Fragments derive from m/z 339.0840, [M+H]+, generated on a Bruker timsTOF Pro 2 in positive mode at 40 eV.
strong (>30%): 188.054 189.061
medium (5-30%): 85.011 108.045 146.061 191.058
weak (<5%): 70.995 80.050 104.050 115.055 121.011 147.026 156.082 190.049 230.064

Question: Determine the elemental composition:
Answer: C15H18N2O3S2
Question: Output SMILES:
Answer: Cc1nc(-c2ccccc2)sc1CS(=O)(=O)CC(=O)N(C)C
